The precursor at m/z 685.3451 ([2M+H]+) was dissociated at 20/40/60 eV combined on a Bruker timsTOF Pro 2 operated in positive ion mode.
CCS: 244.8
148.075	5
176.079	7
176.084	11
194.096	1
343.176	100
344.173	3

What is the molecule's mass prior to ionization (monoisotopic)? 342.1692. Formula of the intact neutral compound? C18H22N4O3. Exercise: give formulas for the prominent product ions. 343.176 C18H23N4O3+, 176.084 C9H10N3O+, 148.075 C9H10NO+. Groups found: amide, methoxy, benzene ring, pyrrolidine. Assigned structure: COc1ccc(N(C)C(=O)c2ccc(N3CCCC3)nn2)cc1OC.
